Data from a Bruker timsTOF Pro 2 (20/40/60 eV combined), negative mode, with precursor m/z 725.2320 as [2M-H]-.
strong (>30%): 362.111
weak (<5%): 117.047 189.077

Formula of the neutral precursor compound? C18H16F3N3O2. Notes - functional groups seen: amide; benzene ring; imidazole; trifluoromethyl. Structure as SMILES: O=C(NCc1ccc(COCC(F)(F)F)cc1)c1ccc2[nH]cnc2c1. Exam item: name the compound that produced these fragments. N-({4-[(2,2,2-trifluoroethoxy)methyl]phenyl}methyl)-1H-1,3-benzodiazole-5-carboxamide.
